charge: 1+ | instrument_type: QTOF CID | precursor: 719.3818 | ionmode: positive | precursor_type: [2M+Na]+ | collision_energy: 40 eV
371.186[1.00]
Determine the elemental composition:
C18H25FN4O2
